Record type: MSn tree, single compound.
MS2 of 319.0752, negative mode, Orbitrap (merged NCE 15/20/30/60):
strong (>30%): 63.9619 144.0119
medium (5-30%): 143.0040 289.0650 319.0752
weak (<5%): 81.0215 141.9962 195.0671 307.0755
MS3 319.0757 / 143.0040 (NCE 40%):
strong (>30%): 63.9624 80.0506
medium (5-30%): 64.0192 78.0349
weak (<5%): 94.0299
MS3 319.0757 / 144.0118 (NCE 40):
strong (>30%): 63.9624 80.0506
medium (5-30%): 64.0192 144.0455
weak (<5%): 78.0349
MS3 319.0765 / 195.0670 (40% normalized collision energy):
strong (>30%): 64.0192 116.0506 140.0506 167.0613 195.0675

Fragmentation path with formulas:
C15H15N2O4S-, minus C10H10NO2 gives C5H5NO2S-
C15H15N2O4S-, minus C10H9NO2 gives C5H6NO2S-
Question: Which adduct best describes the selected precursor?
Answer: [M-H]-
Question: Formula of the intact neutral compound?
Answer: C15H16N2O4S
Question: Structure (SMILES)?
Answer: Cn1cc(S(=O)(=O)N2CCCc3ccccc32)cc1C(=O)O
